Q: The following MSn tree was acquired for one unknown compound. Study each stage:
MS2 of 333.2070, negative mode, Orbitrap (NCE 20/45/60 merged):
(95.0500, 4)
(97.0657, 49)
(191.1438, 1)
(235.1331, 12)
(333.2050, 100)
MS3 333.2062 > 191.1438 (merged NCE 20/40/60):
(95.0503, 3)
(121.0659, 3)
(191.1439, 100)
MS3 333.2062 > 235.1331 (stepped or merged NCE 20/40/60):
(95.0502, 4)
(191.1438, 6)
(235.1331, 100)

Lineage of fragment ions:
C20H29O4- -(C7H10O3)-> C13H19O-
C20H29O4- -(C6H10O)-> C14H19O3-
Question: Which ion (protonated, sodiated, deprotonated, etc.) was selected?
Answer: [M-H]-
Question: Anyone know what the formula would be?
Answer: C20H30O4
Question: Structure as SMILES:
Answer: C=CC1(C)CC(O)C2(CCC3C(C)(C(=O)O)CCCC3(C)C2=O)C1
